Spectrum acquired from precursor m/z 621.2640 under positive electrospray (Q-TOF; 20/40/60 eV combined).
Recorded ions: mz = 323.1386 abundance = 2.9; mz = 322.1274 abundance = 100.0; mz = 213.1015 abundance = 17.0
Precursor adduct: [2M+Na]+
What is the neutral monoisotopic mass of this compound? 299.1382
Predicted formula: C15H17N5O2
Give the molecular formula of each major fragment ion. 322.1274 C15H17N5NaO2+
Groups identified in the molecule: amide; urea; benzene ring; pyrrolidine; pyrazole
Inferred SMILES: O=C(Nc1ccccc1)C1CCCN1C(=O)Nc1cn[nH]c1
Compound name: N2-phenyl-N1-(1H-pyrazol-4-yl)pyrrolidine-1,2-dicarboxamide
